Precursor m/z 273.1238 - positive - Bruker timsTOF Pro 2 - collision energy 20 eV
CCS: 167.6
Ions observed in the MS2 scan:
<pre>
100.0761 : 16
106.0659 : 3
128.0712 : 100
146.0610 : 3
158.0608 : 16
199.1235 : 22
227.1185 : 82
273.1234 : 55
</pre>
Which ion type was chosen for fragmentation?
[M+H]+
Mass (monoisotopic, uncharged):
272.1161
State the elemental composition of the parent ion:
C15H17N2O3+
Best-fit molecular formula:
C15H16N2O3
Proposed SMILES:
o1nc(-c2ccccc2)cc1CN1CCCC1C(=O)O
